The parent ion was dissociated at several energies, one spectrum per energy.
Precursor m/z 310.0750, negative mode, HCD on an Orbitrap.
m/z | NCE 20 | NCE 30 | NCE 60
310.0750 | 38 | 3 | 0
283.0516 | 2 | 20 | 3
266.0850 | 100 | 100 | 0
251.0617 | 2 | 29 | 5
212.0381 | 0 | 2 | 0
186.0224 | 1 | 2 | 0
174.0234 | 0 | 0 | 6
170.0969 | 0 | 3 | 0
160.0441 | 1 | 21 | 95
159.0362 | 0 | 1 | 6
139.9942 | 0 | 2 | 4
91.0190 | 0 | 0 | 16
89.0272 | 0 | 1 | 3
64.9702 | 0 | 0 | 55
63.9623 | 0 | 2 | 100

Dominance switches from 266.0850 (C13H16NO3S-) to 63.9623 (O2S-) across the collision energy range.
- Precursor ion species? [M-H]-
- Propose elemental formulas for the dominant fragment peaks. 283.0516 C12H13NO5S-, 266.0850 C13H16NO3S-, 251.0617 C12H13NO3S-, 160.0441 C6H10NO2S-, 91.0190 C6H3O-, 64.9702 HO2S-, 63.9623 O2S-
- what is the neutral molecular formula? C14H17NO5S
- Molecular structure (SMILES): COc1cc(C(=O)O)ccc1S(=O)(=O)NC1CC=CCC1
